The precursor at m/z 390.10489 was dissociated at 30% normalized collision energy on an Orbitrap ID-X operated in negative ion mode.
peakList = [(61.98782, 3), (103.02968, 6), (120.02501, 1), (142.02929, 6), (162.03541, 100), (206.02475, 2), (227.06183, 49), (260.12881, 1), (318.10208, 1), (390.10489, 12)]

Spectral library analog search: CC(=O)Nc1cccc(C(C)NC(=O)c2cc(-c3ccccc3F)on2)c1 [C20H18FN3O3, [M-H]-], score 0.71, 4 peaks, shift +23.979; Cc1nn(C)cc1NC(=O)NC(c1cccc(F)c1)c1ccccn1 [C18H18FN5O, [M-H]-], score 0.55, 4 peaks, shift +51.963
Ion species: [M-H]-
Suggest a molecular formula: C22H15F2N3O2
Which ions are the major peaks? 142.02929 C9H4NO-, 103.02968 C6H3N2-
Structure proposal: n1ccccc1C(NC(=O)c1cc(=O)[nH]c2ccc(F)cc12)c1cccc(F)c1
